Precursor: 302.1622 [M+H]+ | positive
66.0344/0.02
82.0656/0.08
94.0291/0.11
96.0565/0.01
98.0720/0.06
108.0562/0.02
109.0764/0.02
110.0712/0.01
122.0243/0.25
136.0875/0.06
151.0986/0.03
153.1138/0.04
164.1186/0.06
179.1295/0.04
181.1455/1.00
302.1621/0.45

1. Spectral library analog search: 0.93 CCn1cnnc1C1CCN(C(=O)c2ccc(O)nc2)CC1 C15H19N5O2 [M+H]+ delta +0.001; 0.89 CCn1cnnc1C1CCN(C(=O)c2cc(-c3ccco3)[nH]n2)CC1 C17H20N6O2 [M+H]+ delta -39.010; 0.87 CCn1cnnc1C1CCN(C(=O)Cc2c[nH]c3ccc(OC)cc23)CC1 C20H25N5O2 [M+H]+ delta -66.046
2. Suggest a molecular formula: C15H19N5O2
3. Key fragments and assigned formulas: 181.1455 C9H17N4+, 122.0243 C6H4NO2+, 94.0291 C5H4NO+
4. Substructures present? amide; pyridine; piperidine
5. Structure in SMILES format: CCn1cnnc1C1CCN(C(=O)c2cccnc2O)CC1
6. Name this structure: 3-[4-(4-ethyl-4H-1,2,4-triazol-3-yl)piperidine-1-carbonyl]pyridin-2-ol
7. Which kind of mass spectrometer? Bruker timsTOF Pro 2
8. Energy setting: 20/40/60 eV combined
9. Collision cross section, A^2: 167.0
